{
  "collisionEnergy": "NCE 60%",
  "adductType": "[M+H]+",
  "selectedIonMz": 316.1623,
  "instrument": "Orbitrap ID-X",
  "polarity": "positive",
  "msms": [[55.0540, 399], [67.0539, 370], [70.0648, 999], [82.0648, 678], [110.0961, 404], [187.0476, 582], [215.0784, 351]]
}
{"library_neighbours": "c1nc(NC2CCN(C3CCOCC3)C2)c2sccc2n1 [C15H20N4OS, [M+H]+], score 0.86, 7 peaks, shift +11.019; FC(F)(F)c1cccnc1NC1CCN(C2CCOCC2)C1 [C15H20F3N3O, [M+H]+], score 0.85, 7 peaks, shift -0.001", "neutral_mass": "315.1558", "formula": "C15H20F3N3O", "diagnostic_ions": "70.0648 = pyrrolinium (proline/pyrrolidine immonium)", "smiles": "C1(N2CCC(Nc3cc(C(F)(F)F)ccn3)C2)CCOCC1"}
